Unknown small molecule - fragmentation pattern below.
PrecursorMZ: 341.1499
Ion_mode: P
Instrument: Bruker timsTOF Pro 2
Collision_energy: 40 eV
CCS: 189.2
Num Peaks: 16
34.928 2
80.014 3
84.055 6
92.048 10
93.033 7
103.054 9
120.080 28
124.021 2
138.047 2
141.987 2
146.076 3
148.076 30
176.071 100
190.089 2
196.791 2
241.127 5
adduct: [M+H]+
neutral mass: 340.1423
precursor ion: C19H21N2O4+
fragments: 80.014 C4H2NO+
formula: C19H20N2O4
rdbe: 11
groups: carboxylic acid; amide; benzene ring
smiles: CCC(=O)Nc1cccc(C(=O)NC(Cc2ccccc2)C(=O)O)c1
